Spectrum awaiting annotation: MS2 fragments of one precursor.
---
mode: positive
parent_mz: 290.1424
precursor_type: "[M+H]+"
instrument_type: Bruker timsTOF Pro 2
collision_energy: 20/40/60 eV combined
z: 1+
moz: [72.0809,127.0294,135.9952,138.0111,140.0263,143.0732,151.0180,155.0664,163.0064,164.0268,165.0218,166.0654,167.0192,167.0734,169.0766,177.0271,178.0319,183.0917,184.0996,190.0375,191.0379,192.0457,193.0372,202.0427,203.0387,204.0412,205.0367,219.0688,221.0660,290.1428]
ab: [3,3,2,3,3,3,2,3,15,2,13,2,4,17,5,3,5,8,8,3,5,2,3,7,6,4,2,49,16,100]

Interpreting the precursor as [M+H]+ gives M = 290.1424 - 1.0073, i.e. 289.1351 Da.
Tolerance 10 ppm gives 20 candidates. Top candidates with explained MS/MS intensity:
C13H23NO4S +1.2 ppm, 49%
C16H20ClN3 +1.9 ppm, 78%
C6H18ClF2N9 +3.3 ppm, 53%
C14H16FN5O +4.3 ppm, 65%
Note: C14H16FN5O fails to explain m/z 163.0064, but C16H20ClN3 accounts for it as C8H4ClN2+.
Taking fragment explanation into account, C16H20ClN3 ranks highest (+1.9 ppm; RDBE 8).
My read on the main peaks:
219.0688 C12H12ClN2+, loss of pyrrolidine (C4H9N)
183.0917 C12H11N2+, loss of C4H10ClN
167.0734 C12H9N+, loss of C4H12ClN2
165.0218 C8H6ClN2+, loss of C8H15N
163.0064 C8H4ClN2+, loss of C8H17N
Bond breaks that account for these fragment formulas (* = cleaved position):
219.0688 *C1CCN(c2c(Cl)cccc2C#N)CC1
183.0917 *c1cccc(C#N)c1N1CCC(*)CC1
Output: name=3-chloro-2-[4-(pyrrolidin-1-yl)piperidin-1-yl]benzonitrile; formula=C16H20ClN3; smiles=N#Cc1cccc(Cl)c1N1CCC(N2CCCC2)CC1
